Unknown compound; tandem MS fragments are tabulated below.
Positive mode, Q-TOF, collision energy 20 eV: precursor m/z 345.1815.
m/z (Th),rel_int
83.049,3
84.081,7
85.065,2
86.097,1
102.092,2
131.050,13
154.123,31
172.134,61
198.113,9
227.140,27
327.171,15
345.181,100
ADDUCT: [M+H]+
FORMULA: C19H24N2O4
SMILES: CC1(C)CN(C(=O)NCc2coc3ccccc23)CC2(CCOC2)O1
NAME: N-[(1-benzofuran-3-yl)methyl]-7,7-dimethyl-2,6-dioxa-9-azaspiro[4.5]decane-9-carboxamide
